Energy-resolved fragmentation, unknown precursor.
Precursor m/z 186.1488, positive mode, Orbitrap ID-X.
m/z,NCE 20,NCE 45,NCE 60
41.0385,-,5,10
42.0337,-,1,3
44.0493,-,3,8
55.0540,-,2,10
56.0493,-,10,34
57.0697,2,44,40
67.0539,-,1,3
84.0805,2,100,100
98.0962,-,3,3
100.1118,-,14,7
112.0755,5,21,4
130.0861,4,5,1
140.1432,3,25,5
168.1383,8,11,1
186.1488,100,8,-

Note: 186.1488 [C10H20NO2+] is the top peak at low CE, replaced by 84.0805 [C5H10N+] once the energy is high.
1. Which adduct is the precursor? [M+H]+
2. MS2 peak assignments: 168.1383 C10H18NO+; 140.1432 C9H18N+; 112.0755 C6H10NO+; 100.1118 C6H14N+; 84.0805 C5H10N+; 57.0697 C4H9+; 56.0493 C3H6N+; 55.0540 C4H7+
3. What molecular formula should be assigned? C10H19NO2
4. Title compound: 1-isobutylpiperidine-3-carboxylic acid
5. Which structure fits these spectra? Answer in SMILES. CC(C)CN1CCCC(C(=O)O)C1
